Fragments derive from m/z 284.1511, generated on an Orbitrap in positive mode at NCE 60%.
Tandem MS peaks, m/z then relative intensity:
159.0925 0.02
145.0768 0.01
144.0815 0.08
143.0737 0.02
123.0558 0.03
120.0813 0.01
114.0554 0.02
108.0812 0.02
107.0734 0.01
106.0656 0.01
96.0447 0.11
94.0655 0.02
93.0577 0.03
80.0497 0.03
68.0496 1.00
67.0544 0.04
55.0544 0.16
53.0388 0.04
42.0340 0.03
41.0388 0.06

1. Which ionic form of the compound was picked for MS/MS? [M+H]+
2. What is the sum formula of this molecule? C15H17N5O
3. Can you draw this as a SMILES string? c1oc(C)nc1Cn1cc(CN(C)c2ccccc2)nn1
